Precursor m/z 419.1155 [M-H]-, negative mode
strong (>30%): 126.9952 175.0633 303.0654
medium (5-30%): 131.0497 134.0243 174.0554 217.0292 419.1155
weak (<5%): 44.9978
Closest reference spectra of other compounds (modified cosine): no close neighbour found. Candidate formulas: C24H24Cl2F2 (+1.1 ppm), C17H17F5N4O3 (+1.7 ppm), C24H21ClN2O3 (-3.1 ppm), C18H13FN10O2 (+4.9 ppm); 113 CHNOPSFCl formulas within 5 ppm. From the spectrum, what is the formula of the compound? C24H21ClN2O3. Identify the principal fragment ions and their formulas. 303.0654 C16H14ClNO3-, 174.0554 C10H8NO2-, 134.0243 C7H4NO2-, 131.0497 C9H7O-, 126.9952 C6H4ClO-. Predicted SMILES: CC(C)(Oc1ccc(Cl)cc1)C(=O)Nc1ccc(OCc2ccc(C#N)cc2)cc1. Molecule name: AMPK activator 4. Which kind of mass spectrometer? Orbitrap ID-X. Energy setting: merged NCE 15/20/60.
